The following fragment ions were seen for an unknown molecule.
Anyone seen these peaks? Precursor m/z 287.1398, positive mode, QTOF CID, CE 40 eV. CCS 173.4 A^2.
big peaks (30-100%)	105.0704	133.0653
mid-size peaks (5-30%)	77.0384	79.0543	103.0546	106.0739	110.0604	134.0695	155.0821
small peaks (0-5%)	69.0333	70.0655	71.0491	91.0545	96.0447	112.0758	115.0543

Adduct [M+H]+ -> M = 287.1398 - 1.0073 = 286.1325 Da
Candidate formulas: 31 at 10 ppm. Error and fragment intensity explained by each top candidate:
C13H19FN2O4 -1.3 ppm, 99%
C16H18N2O3 +2.7 ppm, 100%
C10H19N6O2P +6.3 ppm, 97%
C9H15FN8O2 +8.1 ppm, 97%
C13H22N2O3S -9.1 ppm, 99%
Looks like C16H18N2O3 is the answer: fragments fit, +2.7 ppm, RDBE 9.
Working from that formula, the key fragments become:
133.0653 C9H9O+, loss of C7H10N2O2
110.0604 C6H8NO+, loss of C10H11NO2
105.0704 C8H9+, loss of C8H10N2O3
103.0546 C8H7+, loss of C8H12N2O3
79.0543 C6H7+, loss of C10H12N2O3
These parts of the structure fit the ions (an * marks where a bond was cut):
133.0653 *C1CCOc2ccccc21
110.0604 *Cc1c(C)noc1C
79.0543 *c1ccccc1*
The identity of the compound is c1(C)onc(C)c1CC(=O)NC1CCOc2ccccc21, formula C16H18N2O3.
